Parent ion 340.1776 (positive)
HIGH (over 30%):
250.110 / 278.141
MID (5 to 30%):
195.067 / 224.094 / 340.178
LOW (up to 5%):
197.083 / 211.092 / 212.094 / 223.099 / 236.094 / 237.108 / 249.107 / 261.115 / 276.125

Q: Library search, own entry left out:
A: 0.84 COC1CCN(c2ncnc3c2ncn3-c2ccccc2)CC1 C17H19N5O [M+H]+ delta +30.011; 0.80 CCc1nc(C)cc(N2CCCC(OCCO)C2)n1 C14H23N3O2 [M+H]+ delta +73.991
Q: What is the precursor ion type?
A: [M+H]+
Q: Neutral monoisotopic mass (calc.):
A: 339.1695
Q: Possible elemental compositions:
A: C18H21N5O2 (+2.4 ppm), C14H29NO6S (-3.6 ppm), C15H25ClF3N3 (+4.2 ppm); 33 CHNOPSFCl formulas within 10 ppm
Q: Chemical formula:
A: C18H21N5O2
Q: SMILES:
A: OCCOC1CCCN(c2ncnc3c2ncn3-c2ccccc2)C1
Q: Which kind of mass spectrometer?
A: Bruker timsTOF Pro 2
Q: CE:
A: 40 eV
Q: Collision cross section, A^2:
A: 179.9
